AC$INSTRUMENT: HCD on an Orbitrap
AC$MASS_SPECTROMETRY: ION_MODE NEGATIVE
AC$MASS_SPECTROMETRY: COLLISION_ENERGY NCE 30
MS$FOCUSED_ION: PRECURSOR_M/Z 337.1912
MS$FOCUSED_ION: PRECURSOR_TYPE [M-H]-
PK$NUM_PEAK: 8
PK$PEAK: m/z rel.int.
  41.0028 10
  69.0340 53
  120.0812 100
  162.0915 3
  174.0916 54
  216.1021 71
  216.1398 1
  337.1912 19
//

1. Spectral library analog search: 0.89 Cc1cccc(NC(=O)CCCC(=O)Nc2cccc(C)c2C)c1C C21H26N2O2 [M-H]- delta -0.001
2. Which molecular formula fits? C21H26N2O2
3. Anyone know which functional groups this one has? amide, benzene ring
4. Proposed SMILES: c1cc(NC(=O)CCCC(=O)Nc2ccc(C)c(C)c2)cc(C)c1C
